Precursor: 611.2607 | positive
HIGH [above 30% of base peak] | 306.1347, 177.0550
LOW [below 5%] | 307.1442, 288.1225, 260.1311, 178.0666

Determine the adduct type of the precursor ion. [2M+H]+
Neutral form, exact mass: 305.1263
Suggest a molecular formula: C16H19NO5
Deduced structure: O=C(O)C1CCCN(C(=O)c2ccc3c(c2)OCCCO3)C1
Which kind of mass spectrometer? Bruker timsTOF Pro 2
Collision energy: 20/40/60 eV combined
CCS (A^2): 236.2
